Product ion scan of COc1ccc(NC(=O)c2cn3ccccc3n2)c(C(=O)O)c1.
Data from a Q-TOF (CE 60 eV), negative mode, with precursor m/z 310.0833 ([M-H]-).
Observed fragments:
78.034 = 231
106.029 = 340 = C6H4NO-
117.045 = 73 = C7H5N2-
130.029 = 114 = C8H4NO-
134.024 = 999 = C7H4NO2-
207.055 = 94
249.055 = 37
250.062 = 42 = C14H8N3O2-
Ion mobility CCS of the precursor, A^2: 265.9
